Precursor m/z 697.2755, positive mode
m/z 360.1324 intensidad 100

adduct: [2M+Na]+
formula: C19H19N3O3
precursor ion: C38H38N6NaO6+
fragments: 360.1324 C19H19N3NaO3+
rdbe: 12
instrument: Bruker timsTOF Pro 2
collision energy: 40 eV
ccs: 266.3
